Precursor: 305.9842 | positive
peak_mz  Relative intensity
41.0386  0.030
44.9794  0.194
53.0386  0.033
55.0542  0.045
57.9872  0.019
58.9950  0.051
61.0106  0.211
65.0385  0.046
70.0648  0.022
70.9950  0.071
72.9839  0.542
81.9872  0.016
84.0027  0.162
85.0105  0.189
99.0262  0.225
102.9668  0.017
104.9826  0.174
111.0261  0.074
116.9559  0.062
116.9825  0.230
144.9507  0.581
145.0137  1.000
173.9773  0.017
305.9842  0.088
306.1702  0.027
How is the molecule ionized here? [M+H-H2O]+. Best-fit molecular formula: C11H14ClNO2S3. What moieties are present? amide, alcohol, thioether, thiophene, aryl chloride. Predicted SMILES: Clc1ccc(C(=O)NCC2(O)CSCCSC2)s1. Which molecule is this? 5-Chloro-N-[(6-hydroxy-1,4-dithiepan-6-yl)methyl]thiophene-2-carboxamide. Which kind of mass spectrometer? Orbitrap ID-X, MSn scans merged into one pseudo-MS2. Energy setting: NCE 20/30/40/60 merged.
